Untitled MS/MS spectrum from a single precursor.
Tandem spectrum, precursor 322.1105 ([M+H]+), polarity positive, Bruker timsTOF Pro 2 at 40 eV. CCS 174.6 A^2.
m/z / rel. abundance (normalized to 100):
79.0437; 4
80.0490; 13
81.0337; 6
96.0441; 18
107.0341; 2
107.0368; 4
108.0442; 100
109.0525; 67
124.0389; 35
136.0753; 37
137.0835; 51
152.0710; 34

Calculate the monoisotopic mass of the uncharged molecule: 321.1035. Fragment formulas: 137.0835 C8H11NO+; 109.0525 C6H7NO+; 108.0442 C6H6NO+. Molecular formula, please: C16H19NO4S. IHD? 8. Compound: N-(4-ethoxyphenyl)-2-methoxy-5-methylbenzene-1-sulfonamide. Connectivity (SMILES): CCOc1ccc(NS(=O)(=O)c2cc(C)ccc2OC)cc1.
